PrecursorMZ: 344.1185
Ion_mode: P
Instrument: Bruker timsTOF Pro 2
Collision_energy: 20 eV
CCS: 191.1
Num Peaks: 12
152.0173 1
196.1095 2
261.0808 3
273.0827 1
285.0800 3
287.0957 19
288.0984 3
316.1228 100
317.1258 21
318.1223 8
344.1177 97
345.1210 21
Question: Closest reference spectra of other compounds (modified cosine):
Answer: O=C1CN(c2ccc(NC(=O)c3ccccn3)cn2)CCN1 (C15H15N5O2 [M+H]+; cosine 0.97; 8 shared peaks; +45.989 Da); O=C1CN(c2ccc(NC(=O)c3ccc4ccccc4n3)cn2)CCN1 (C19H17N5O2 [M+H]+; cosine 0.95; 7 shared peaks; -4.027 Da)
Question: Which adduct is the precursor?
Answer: [M+H]+
Question: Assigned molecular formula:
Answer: C16H17N5O2S
Question: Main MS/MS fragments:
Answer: 316.1228 C15H18N5OS+, 287.0957 C14H15N4OS+, 261.0808 C12H13N4OS+
Question: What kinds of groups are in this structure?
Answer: amide, lactam, pyridine, piperazine, thiazole
Question: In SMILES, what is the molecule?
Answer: O=C1CN(c2ccc(NC(=O)c3csc(C4CC4)n3)cn2)CCN1
